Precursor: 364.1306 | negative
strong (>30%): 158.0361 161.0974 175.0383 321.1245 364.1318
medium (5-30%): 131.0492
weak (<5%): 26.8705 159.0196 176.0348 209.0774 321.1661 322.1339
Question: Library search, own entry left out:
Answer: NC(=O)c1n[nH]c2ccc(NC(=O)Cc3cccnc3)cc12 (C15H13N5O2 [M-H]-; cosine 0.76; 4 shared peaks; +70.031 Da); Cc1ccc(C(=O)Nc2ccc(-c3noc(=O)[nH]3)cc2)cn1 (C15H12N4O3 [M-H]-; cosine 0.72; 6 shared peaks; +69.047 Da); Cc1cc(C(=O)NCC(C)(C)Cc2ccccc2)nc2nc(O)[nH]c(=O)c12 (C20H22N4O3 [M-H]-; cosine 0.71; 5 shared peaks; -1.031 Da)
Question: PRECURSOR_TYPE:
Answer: [M-H]-
Question: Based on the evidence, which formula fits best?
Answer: C20H19N3O4
Question: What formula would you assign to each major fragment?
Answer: 321.1245 C19H17N2O3-; 161.0974 C11H13O-; 158.0361 C8H4N3O-
Question: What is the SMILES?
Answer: O=C(Nc1ccc(-c2noc(=O)[nH]2)cc1)C1(c2ccccc2)CCOCC1
Question: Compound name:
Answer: N-[4-(5-oxo-4,5-dihydro-1,2,4-oxadiazol-3-yl)phenyl]-4-phenyloxane-4-carboxamide
Question: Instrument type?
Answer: Bruker timsTOF Pro 2
Question: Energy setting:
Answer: 40 eV
Question: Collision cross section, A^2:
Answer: 201.0
